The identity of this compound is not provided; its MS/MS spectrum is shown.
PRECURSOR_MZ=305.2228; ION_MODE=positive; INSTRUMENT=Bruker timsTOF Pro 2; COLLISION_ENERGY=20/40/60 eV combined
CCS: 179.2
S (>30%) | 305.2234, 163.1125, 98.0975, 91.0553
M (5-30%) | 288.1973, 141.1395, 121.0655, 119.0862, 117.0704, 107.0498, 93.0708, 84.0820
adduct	[M+H]+
neutral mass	304.2151
diagnostic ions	91.0553 = benzyl/tropylium, 84.0820 = tetrahydropyridinium (piperidine type)
formula	C18H28N2O2
rdbe	6
groups	amide, primary amine, benzene ring, piperidine
smiles	CC(Oc1cccc(C(C)C)c1)C(=O)N1CCC(N)CC1C
name	1-(4-amino-2-methylpiperidin-1-yl)-2-[3-(propan-2-yl)phenoxy]propan-1-one
